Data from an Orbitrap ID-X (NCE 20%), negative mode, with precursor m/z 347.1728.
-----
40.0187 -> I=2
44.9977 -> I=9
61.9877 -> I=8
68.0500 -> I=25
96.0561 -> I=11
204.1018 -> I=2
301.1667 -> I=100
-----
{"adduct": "[M+HCOO]-", "formula": "C16H22N4O2", "precursor_ion": "C17H23N4O4-", "neutral_losses": "CH2O2 (formic acid from the adduct) to 301.1667", "rdbe": "8", "smiles": "CCn1nncc1C(=O)NC(C)c1ccc(OC(C)C)cc1"}
